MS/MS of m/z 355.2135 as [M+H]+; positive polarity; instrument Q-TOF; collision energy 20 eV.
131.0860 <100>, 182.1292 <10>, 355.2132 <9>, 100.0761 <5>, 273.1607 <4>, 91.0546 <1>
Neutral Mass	354.2056
Formula	C20H26N4O2
Fragments	273.1607 C16H21N2O2+; 182.1292 C9H16N3O+; 131.0860 C10H11+; 100.0761 C5H10NO+
Diagnostic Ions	100.0761 = methylene-morpholinium
Smiles	Cn1cc(C2(C)CN(C(=O)NCc3ccc(C4CC4)cc3)CCO2)cn1
